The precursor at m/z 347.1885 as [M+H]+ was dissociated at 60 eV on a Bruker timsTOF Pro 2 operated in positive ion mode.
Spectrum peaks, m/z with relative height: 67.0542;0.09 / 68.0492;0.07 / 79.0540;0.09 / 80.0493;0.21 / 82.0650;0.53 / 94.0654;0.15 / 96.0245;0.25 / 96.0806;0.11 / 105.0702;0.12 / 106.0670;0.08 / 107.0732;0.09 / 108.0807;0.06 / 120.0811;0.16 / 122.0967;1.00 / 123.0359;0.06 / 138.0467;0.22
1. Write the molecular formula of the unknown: C18H23FN4O2
2. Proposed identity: 1-[(4-{[3-(5-fluoropyridin-2-yl)-1,2,4-oxadiazol-5-yl]methyl}piperidin-1-yl)methyl]cyclobutan-1-ol
3. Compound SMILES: OC1(CN2CCC(Cc3nc(-c4ccc(F)cn4)no3)CC2)CCC1
